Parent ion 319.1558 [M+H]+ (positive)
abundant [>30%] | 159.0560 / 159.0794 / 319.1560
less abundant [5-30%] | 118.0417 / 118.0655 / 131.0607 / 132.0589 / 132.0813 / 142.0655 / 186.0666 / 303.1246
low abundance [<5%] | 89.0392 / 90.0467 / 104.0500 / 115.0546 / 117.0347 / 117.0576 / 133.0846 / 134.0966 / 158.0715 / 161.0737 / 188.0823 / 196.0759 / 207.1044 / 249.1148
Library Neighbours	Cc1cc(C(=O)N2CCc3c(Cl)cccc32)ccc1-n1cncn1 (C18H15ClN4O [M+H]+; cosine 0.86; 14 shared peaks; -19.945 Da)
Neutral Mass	318.1481
Formula	C19H18N4O
Smiles	Cc1cc(C(=O)N2CC(C)c3ccccc32)ccc1-n1cncn1
Instrument	Bruker timsTOF Pro 2
Collision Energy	40 eV
Ccs	190.1
